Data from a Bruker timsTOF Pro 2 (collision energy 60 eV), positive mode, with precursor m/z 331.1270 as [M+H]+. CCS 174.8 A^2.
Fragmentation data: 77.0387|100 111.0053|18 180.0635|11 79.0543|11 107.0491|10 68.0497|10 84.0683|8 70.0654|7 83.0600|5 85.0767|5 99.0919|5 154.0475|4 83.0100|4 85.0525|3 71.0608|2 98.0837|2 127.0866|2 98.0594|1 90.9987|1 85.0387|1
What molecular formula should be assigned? C15H17F3N2O3. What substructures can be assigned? amide, benzene ring, piperazine, trifluoromethyl. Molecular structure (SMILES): O=C(COc1ccccc1)N1CCN(C(=O)CC(F)(F)F)CC1. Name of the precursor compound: 3,3,3-trifluoro-1-[4-(2-phenoxyacetyl)piperazin-1-yl]propan-1-one.
